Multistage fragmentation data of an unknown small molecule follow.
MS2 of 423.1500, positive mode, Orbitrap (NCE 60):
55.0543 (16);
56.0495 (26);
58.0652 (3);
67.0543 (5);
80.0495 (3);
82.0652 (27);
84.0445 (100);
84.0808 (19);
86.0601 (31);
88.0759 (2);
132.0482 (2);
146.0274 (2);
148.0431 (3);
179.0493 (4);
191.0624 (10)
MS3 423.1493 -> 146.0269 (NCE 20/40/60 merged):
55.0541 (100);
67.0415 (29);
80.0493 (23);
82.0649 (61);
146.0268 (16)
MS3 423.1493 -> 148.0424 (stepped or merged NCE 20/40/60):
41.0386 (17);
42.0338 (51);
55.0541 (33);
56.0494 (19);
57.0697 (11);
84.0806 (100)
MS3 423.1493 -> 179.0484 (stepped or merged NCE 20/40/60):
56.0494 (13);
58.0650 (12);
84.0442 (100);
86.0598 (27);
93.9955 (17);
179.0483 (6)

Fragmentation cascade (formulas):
C19H24FN4O4S+ -(C14H16FN3O2)-> C5H8NO2S+
C19H24FN4O4S+ -(C14H14FN3O2)-> C5H10NO2S+
C19H24FN4O4S+ -(C14H13FN2O)-> C5H11N2O3S+
adduct: [M+H]+
formula: C19H23FN4O4S
smiles: O=S(=O)(N1CCOCC1)N1CCC(COc2ccc(-c3cccc(F)c3)nn2)C1
